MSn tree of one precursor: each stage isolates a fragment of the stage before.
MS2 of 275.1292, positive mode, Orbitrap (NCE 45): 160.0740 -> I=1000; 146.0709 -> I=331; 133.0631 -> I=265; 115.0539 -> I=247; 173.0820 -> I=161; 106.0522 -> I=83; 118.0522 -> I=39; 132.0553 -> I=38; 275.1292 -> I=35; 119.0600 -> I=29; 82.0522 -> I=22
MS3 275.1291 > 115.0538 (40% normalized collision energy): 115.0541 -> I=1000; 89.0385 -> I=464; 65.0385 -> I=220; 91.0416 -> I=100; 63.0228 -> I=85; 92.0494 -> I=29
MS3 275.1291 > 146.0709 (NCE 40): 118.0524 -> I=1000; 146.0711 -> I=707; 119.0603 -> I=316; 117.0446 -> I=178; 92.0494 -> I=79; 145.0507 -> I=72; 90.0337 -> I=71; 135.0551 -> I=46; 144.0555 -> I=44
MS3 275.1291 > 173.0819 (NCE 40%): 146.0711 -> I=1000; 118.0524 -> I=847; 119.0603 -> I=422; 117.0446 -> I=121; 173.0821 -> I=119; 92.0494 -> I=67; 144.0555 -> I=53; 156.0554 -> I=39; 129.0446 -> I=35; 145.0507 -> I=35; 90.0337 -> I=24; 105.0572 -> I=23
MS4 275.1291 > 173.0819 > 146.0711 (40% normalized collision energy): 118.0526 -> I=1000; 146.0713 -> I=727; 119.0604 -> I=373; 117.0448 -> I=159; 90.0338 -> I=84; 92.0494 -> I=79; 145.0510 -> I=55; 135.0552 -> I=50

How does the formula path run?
C17H15N4+ -(C8H8N4)-> C9H7+
C17H15N4+ -(C9H7N)-> C8H8N3+
C17H15N4+ -(C8H6)-> C9H9N4+ -(CHN)-> C8H8N3+
{"adduct": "[M+H]+", "formula": "C17H14N4", "smiles": "C(#Cc1ccccc1)CNc1ccc(-n2cncn2)cc1"}
